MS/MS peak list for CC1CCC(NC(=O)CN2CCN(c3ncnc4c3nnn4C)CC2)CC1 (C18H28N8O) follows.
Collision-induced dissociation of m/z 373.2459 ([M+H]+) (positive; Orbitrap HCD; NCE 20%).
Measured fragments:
**> 30 %** 373.246 [C18H29N8O+] 232.131 [C10H14N7+]
**5–30 %** 191.043 177.088 [C7H9N6+]
**≤ 5 %** 263.139
